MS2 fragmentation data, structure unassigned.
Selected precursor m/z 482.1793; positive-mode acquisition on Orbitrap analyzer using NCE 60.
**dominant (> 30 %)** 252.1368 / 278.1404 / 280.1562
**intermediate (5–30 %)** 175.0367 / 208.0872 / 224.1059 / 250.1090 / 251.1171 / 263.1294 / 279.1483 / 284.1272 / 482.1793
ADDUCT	[M+H]+
FORMULA	C25H22F3N5O2
SMILES	CCn1cc(-c2ccc3c(c2)CCN3C(=O)Cc2cccc(OC(F)(F)F)c2)c2c(N)ncnc21
NAME	RIPK1-IN-7
